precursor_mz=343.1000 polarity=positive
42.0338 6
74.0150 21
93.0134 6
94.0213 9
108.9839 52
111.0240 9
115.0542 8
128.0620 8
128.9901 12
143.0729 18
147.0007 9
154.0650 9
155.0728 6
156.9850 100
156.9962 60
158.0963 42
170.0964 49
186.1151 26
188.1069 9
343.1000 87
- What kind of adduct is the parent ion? [M+H]+
- Give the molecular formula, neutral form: C19H16ClFN2O
- What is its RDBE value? 12
- Proposed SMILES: n1(C)cc2c3c(cccc31)CN(C(=O)c1cc(F)ccc1Cl)CC2
- Compound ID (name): (2-CHLORO-5-FLUOROPHENYL)(1-METHYL-1,3,4,6-TETRAHYDRO-5H-AZEPINO[5,4,3-CD]INDOL-5-YL)METHANONE
- Instrument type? Orbitrap ID-X, MSn scans merged into one pseudo-MS2
- Collision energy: merged NCE 20/30/40/45/60
